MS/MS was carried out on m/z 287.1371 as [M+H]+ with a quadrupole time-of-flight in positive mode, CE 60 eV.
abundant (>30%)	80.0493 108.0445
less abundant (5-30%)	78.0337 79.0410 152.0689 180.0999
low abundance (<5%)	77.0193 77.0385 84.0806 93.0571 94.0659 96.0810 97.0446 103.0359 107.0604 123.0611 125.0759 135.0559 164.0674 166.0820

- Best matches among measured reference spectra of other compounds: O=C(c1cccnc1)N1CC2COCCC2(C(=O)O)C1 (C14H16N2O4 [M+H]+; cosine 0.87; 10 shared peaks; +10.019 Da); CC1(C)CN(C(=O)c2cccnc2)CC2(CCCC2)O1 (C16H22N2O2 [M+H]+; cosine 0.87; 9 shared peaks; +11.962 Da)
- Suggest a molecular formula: C14H17F3N2O
- Note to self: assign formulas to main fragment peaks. 180.0999 C8H13F3N+, 152.0689 C6H9F3N+, 135.0559 C7H7N2O+, 108.0445 C6H6NO+, 97.0446 C6H6F+, 80.0493 C5H6N+, 79.0410 C5H5N+, 78.0337 C5H4N+
- Which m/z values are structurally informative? 84.0806 = tetrahydropyridinium (piperidine type)
- Key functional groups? amide; pyridine; piperidine; trifluoromethyl
- Can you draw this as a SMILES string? CC1(C)CN(C(=O)c2cccnc2)CCC1C(F)(F)F
